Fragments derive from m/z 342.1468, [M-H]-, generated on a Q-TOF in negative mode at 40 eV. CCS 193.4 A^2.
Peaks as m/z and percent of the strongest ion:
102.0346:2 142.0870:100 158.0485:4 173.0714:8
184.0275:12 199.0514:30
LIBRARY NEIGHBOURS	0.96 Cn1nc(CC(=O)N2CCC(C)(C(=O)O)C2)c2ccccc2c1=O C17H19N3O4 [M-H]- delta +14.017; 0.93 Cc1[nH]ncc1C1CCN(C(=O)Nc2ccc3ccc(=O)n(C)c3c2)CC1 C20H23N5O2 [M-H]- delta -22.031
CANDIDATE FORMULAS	C18H21N3O4 (+2.5 ppm), C10H25N5O6S (+4.4 ppm), C23H21NO2 (-9.2 ppm); 50 CHNOPSFCl formulas within 10 ppm
FORMULA	C18H21N3O4
FRAGMENTS	199.0514 C11H7N2O2-; 184.0275 C10H4N2O2-; 173.0714 C10H9N2O-; 158.0485 C9H6N2O-; 142.0870 C7H12NO2-
SMILES	CC1CC(C(=O)O)CN(C(=O)Cc2nn(C)c(=O)c3ccccc23)C1
